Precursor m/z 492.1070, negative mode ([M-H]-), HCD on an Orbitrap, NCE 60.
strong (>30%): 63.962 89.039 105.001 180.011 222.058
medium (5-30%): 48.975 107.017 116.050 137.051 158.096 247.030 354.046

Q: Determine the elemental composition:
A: C22H24FN3O5S2
Q: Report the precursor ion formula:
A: C22H23FN3O5S2-
Q: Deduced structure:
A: C(C)CS(=O)(=O)c1c(S(=O)(=O)CCC)c2ccccn2c1C(=O)NN=Cc1cccc(F)c1
